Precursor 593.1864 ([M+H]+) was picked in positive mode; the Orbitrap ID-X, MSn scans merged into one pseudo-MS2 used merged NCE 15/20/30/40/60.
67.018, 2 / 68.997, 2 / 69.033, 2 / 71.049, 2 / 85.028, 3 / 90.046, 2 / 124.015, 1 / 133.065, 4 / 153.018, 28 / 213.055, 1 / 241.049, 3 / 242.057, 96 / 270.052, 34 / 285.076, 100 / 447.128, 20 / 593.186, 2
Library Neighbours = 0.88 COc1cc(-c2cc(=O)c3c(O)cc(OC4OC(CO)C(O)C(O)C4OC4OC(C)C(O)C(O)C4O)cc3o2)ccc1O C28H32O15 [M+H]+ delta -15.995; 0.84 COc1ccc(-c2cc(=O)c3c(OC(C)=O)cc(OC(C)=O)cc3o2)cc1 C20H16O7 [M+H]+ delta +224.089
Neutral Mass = 592.1792
Formula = C28H32O14
Precursor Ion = C28H33O14+
Diagnostic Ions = 153.018 = flavonoid A-ring RDA ion (1,3A+)
Class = Phenylpropanoids and polyketides / Flavonoids
Np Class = Shikimates and Phenylpropanoids > Flavonoids > Flavones
Smiles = COc1ccc(-c2cc(=O)c3c(O)cc(OC4OC(COC5OC(C)C(O)C(O)C5O)C(O)C(O)C4O)cc3o2)cc1
Name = Linarin
Reported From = Buddleja officinalis, Cirsium japonicum, Chrysanthemum x morifolium and others
